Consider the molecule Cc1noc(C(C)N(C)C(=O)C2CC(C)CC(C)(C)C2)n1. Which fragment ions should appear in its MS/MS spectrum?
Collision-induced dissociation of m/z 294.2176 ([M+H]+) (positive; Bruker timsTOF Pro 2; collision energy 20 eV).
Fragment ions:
125.133 100 C9H17+
83.086 11 C6H11+
69.070 10 C5H9+
142.098 8 C6H12N3O+
153.128 6 C10H17O+
294.218 5 C16H28N3O2+
Collision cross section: 176.2
